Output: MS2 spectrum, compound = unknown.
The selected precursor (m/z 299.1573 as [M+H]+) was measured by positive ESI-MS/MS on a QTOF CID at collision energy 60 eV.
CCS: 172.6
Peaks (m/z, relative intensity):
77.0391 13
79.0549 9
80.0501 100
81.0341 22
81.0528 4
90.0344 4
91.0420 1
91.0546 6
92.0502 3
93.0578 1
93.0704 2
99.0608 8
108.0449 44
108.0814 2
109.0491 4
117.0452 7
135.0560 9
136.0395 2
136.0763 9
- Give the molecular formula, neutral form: C15H20F2N2O2
- SMILES: CCOc1cccc(CC(=O)NC2CCCC(F)(F)C2)n1
